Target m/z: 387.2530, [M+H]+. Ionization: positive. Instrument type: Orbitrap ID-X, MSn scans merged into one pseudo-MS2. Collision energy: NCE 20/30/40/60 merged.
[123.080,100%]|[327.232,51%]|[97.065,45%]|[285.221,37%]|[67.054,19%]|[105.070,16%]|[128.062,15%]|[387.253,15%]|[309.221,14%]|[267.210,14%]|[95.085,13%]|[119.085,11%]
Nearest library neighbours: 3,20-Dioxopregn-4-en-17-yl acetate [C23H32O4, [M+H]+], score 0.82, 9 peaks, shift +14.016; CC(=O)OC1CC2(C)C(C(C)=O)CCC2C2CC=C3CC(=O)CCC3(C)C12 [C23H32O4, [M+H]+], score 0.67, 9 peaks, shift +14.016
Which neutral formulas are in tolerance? C24H34O4 (0.0 ppm), C25H30N4 (-3.4 ppm), C17H31FN6O3 (+4.0 ppm), C14H36Cl2N8 (+4.5 ppm); 20 CHNOPSFCl formulas within 5 ppm
Chemical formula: C24H34O4
What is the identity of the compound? Medroxyprogesterone Acetate,(S)
SMILES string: CC(=O)OC1(C(C)=O)CCC2C3CC(C)C4=CC(=O)CCC4(C)C3CCC21C
